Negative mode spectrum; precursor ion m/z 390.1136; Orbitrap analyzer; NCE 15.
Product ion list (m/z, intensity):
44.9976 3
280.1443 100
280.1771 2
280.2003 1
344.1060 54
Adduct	[M+HCOO]-
Neutral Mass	345.1147
Precursor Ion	C18H20N3O5S-
Fragments	344.1060 C17H18N3O3S-, 280.1443 C17H18N3O-
Neutral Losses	CH2O2 (formic acid from the adduct) to 344.1060
Formula	C17H19N3O3S
Rdbe	10
Groups	amide, aniline nitrogen, sulfonamide, benzene ring
Smiles	c1cccc(CC(=O)Nc2cc3c(cc2C)N(C)S(=O)(=O)N3C)c1
